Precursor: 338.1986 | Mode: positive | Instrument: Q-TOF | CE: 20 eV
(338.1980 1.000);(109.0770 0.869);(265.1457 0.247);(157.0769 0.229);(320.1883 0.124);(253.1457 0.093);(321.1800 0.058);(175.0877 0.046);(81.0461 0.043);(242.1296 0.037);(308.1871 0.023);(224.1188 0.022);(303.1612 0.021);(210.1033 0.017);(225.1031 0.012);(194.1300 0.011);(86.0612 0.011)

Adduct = [M+H]+
Formula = C19H23N5O
Fragments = 320.1883 C19H22N5+, 242.1296 C14H16N3O+, 175.0877 C10H11N2O+, 157.0769 C10H9N2+, 109.0770 C6H9N2+, 81.0461 C4H5N2+
Name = (2S,3S)-N-[(1-ethyl-1H-pyrazol-5-yl)methyl]-2-(1-phenyl-1H-pyrazol-5-yl)oxolan-3-amine
Smiles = CCn1nccc1CNC1CCOC1c1ccnn1-c1ccccc1
